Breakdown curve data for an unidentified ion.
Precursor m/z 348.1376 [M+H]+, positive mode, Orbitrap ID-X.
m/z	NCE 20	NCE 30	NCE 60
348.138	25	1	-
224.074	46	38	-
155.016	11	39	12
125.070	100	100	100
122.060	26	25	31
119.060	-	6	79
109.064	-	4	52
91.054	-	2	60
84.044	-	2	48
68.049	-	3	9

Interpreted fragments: 224.074 C11H14NO2S+; 155.016 C7H7O2S+; 125.070 C6H9N2O+; 122.060 C7H8NO+; 119.060 C7H7N2+; 91.054 C7H7+; 84.044 C4H6NO+. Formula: C17H21N3O3S. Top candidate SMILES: c1(C)cc(OC2CCN(S(=O)(=O)c3ccc(C)cc3)C2)nc(C)n1.
